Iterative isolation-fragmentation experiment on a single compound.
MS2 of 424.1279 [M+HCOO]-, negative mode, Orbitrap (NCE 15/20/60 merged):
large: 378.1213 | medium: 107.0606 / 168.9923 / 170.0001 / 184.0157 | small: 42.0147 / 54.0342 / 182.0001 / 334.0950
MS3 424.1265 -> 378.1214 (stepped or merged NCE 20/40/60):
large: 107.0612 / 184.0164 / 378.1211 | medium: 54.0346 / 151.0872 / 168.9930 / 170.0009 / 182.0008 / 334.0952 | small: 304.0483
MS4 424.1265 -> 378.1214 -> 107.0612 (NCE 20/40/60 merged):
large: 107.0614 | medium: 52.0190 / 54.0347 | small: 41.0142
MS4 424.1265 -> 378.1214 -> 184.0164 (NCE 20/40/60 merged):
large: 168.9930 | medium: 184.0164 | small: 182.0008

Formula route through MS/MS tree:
C19H23ClN3O6- -(CH2O2)-> C18H21ClN3O4- -(C12H14ClNO4)-> C6H7N2-
C19H23ClN3O6- -(CH2O2)-> C18H21ClN3O4- -(C10H14N2O2)-> C8H7ClNO2-
1. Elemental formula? C18H22ClN3O4
2. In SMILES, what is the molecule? COc1cc(CNC(=O)c2n[nH]c3c2CC(C)OC3C)cc(Cl)c1OC
